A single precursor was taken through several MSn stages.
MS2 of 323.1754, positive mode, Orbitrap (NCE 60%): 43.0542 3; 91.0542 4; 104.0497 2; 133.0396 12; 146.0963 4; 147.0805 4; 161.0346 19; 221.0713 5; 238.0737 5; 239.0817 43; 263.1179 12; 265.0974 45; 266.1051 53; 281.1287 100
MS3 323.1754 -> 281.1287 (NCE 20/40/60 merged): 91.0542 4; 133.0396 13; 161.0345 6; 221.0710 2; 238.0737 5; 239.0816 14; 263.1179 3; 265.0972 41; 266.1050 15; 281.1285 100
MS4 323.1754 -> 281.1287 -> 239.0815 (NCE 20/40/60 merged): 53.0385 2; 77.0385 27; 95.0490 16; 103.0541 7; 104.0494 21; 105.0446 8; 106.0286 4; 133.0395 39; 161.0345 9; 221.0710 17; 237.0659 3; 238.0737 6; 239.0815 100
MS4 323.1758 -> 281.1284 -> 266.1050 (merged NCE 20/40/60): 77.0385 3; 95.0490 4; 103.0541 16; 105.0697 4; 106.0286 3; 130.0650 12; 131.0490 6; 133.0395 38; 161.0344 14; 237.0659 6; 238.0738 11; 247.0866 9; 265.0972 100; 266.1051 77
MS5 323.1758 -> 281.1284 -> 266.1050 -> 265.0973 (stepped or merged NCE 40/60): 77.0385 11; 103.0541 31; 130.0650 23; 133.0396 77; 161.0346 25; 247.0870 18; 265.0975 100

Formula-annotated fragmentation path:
C20H23N2O2+ -(C3H6)-> C17H17N2O2+ -(C3H6)-> C14H11N2O2+
C20H23N2O2+ -(C3H6)-> C17H17N2O2+ -(CH3)-> C16H14N2O2+ -(H)-> C16H13N2O2+
{"adduct": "[M+H]+", "formula": "C20H22N2O2", "smiles": "CC(C)c1ccc(-c2nc(=O)n(C(C)C)c3ccc(O)cc23)cc1"}
